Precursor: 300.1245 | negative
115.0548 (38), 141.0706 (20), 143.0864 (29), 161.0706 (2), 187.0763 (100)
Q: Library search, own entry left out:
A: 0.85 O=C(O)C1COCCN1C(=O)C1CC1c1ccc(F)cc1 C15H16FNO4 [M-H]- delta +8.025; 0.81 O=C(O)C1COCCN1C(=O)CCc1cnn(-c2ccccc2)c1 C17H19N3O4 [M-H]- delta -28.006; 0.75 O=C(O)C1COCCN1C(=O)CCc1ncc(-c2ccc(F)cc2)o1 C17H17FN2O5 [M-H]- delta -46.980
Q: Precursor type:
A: [M-H]-
Q: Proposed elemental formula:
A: C17H19NO4
Q: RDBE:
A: 9
Q: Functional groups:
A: carboxylic acid, amide, benzene ring, morpholine
Q: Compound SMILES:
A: O=C(O)C1COCCN1C(=O)C1CC12CCc1ccccc12
Q: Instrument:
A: Bruker timsTOF Pro 2
Q: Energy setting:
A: 40 eV
Q: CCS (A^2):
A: 175.5
